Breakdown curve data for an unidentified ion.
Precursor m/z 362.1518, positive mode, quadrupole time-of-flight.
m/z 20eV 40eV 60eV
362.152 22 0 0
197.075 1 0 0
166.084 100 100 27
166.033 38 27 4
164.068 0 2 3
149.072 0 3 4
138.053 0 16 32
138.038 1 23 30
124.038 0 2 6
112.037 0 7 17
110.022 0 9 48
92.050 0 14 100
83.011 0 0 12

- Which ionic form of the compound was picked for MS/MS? [M+H]+
- Can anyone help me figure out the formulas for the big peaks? 166.084 C7H11F3N+, 166.033 C8H8NOS+, 138.053 C5H7F3N+, 138.038 C7H8NS+, 112.037 C3H5F3N+, 110.022 C3H3F3N+, 83.011 C2H2F3+
- Top-ranked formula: C16H22F3N3OS
- Propose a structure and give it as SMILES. CSCc1cccnc1C(=O)N(C)C1CCN(CC(F)(F)F)CC1
